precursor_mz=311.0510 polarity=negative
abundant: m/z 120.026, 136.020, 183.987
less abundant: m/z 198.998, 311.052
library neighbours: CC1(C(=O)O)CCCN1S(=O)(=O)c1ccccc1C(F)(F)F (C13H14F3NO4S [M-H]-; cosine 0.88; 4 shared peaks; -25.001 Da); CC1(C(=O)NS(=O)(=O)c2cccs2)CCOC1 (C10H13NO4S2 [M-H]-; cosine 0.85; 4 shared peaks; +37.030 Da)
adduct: [M-H]-
candidate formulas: C13H10F6O2 (-0.7 ppm), C13H13FN2O4S (+0.9 ppm), C9H17F4O3PS (+3.4 ppm), C18H10F2O3 (-4.9 ppm), C9H13FN2O9 (-7.2 ppm); 78 CHNOPSFCl formulas within 10 ppm
formula: C13H13FN2O4S
groups: carboxylic acid; nitrile; sulfonamide; benzene ring; pyrrolidine; aryl fluoride
smiles: CC1(C(=O)O)CCCN1S(=O)(=O)c1cccc(F)c1C#N
name: (2R)-1-(2-cyano-3-fluorobenzenesulfonyl)-2-methylpyrrolidine-2-carboxylic acid
instrument: Bruker timsTOF Pro 2
collision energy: 20 eV
ccs: 161.2
